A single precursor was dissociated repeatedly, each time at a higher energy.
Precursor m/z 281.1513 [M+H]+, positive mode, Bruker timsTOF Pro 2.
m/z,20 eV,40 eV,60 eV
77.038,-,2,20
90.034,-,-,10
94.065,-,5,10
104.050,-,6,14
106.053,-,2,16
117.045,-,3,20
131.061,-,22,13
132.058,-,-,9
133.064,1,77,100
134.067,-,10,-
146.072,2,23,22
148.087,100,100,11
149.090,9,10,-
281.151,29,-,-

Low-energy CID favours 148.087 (C8H10N3+), whereas high-energy CID favours 133.064 (C7H7N3+).
FRAGMENTS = 148.087 C8H10N3+; 146.072 C8H8N3+; 133.064 C7H7N3+; 131.061 C8H7N2+; 117.045 C7H5N2+; 106.053 C6H6N2+; 104.050 C7H6N+; 77.038 C6H5+
FORMULA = C15H16N6
NAME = 2-[2-(6-aminopyridazin-3-yl)pyrrolidin-1-yl]-4-methylpyridine-3-carbonitrile
SMILES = Cc1ccnc(N2CCCC2c2ccc(N)nn2)c1C#N
